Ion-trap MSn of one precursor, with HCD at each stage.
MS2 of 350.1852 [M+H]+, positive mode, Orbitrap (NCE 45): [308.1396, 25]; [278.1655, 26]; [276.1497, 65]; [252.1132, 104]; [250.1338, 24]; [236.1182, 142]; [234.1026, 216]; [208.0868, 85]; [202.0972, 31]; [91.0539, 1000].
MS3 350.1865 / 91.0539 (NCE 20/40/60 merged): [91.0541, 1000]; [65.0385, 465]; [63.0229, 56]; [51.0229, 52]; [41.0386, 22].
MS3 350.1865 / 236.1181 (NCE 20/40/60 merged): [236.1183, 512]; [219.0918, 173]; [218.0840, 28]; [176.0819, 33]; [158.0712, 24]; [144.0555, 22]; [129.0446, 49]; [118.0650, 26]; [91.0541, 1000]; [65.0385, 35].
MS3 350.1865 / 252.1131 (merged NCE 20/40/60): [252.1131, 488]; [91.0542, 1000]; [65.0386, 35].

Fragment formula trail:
C21H24N3O2+, minus C14H17N3O2 gives C7H7+
C21H24N3O2+, minus C6H10O2 gives C15H14N3+
C21H24N3O2+, minus C6H10O gives C15H14N3O+
- What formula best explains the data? C21H23N3O2
- Molecular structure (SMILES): c12ccccc1c(N(Cc1ccccc1)C(C)C)nc(C(=O)OCC)n2
- Identify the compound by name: ethyl 4-[benzyl(propan-2-yl)amino]quinazoline-2-carboxylate
